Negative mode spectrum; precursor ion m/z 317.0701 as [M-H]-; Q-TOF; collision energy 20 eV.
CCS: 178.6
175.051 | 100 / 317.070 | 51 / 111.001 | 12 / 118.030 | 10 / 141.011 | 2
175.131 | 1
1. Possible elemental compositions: C16H15ClN2O3 (+0.8 ppm), C9H15ClN8OS (-1.3 ppm), C11H18ClF3N2OS (-2.1 ppm); 76 CHNOPSFCl formulas within 10 ppm
2. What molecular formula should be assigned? C16H15ClN2O3
3. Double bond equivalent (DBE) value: 10
4. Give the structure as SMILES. CNC(=O)c1cccc(NC(=O)c2cc(Cl)ccc2OC)c1
